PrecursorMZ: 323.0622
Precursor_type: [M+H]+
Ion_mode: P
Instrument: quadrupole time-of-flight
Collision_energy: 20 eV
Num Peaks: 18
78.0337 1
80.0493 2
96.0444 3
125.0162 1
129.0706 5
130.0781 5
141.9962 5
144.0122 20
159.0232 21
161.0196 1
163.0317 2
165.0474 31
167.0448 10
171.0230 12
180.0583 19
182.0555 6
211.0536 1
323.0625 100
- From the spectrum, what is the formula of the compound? C15H15ClN2O2S
- In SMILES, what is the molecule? O=S(=O)(NC(c1ccc(Cl)cc1)C1CC1)c1cccnc1
